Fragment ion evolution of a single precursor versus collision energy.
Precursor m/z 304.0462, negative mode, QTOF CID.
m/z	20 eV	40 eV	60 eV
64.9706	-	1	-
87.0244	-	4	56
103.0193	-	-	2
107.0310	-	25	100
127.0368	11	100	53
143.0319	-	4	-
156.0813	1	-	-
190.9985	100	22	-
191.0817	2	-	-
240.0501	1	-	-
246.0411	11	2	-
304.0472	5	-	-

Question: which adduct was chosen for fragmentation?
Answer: [M-H]-
Question: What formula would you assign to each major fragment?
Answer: 246.0411 C10H10F2NO2S-; 190.9985 C7H5F2O2S-; 127.0368 C7H5F2-; 87.0244 C7H3-
Question: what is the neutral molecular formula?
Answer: C12H13F2NO4S
Question: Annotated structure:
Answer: C=CCN(CC(=O)O)S(=O)(=O)c1cccc(C(F)F)c1
Question: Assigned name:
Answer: 2-[N-(prop-2-en-1-yl)-3-(difluoromethyl)benzenesulfonamido]acetic acid
